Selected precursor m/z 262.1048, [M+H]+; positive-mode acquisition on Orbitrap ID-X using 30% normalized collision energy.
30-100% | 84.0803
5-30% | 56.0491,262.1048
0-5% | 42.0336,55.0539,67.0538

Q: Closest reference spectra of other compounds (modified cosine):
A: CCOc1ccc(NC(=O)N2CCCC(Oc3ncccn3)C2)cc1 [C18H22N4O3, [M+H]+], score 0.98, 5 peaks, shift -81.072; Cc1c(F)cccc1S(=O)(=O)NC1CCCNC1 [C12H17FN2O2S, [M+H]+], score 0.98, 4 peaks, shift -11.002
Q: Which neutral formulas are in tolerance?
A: C10H11N7O2 (+0.4 ppm), C12H14F3NO2 (-0.5 ppm), C5H14F3N7S (-3.2 ppm), C15H16FNS (-4.7 ppm); 9 CHNOPSFCl formulas within 5 ppm
Q: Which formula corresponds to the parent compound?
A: C12H14F3NO2
Q: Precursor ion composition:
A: C12H15F3NO2+
Q: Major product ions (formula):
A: 84.0803 C5H10N+, 56.0491 C3H6N+, 55.0539 C4H7+
Q: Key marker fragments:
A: 84.0803 = tetrahydropyridinium (piperidine type)
Q: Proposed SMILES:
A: FC(F)(F)Oc1ccc(OC2CCNCC2)cc1
